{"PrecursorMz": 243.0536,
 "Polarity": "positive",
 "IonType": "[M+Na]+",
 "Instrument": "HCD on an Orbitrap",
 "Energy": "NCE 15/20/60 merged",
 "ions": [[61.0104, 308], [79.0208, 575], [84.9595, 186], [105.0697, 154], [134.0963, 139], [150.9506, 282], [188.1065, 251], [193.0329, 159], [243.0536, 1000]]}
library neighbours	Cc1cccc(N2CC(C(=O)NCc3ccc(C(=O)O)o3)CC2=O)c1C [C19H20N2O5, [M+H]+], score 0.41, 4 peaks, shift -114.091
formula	C11H9FN2O2
smiles	Cc1cc(C(=O)O)nn1-c1ccc(F)cc1
